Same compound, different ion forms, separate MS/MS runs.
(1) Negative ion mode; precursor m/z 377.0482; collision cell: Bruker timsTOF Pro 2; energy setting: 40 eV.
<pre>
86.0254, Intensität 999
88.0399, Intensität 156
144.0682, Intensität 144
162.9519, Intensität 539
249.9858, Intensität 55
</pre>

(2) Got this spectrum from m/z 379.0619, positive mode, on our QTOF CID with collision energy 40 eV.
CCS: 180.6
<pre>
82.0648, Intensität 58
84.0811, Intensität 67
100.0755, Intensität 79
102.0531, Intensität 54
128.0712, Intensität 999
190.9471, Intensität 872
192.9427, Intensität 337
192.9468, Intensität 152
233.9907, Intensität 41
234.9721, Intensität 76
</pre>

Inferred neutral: 378.0555 from 377.0482 as [M-H]-, 378.0546 from 379.0619 as [M+H]+
FORMULA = C15H17Cl2FN2O4
FRAGMENTS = from the [M-H]- precursor, 162.9519 C6H2Cl2F-; 144.0682 C6H10NO3-; 88.0399 C3H6NO2-; 86.0254 C3H4NO2-
SMILES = CN(CC(=O)O)CC1CN(C(=O)c2cc(F)c(Cl)cc2Cl)CCO1
